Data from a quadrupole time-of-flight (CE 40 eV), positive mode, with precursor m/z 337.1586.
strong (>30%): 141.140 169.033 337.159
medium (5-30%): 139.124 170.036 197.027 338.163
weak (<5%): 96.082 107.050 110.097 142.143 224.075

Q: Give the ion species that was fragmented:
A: [M+H]+
Q: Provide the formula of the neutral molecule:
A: C17H24N2O3S
Q: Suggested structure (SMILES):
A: CN1CC2CN(C(=O)Cc3ccccc3S(C)(=O)=O)CC2(C)C1
